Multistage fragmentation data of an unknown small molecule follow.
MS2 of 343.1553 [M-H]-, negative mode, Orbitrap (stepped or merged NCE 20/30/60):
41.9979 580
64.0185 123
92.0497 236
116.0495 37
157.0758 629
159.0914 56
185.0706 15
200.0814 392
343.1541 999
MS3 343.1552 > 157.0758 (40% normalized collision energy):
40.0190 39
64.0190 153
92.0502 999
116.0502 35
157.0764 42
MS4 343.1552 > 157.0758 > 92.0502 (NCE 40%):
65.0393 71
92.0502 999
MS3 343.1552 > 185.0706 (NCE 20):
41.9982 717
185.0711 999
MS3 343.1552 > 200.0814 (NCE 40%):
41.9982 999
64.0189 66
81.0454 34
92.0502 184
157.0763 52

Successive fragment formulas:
C21H19N4O- -(C10H10N2)-> C11H9N2O-
C21H19N4O- -(C10H9N)-> C11H10N3O-
Q: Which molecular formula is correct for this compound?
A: C21H20N4O
Q: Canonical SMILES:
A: Cc1cnn(-c2ccccc2)c1C(=O)NCCc1c[nH]c2ccccc12
